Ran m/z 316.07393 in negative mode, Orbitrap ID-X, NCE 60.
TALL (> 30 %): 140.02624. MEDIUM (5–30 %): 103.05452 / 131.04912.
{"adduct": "[M-H]-", "formula": "C17H16ClNO3", "rdbe": "10", "smiles": "C(CC(=O)c1ccccc1)(Nc1cccc(Cl)c1C)C(=O)O"}
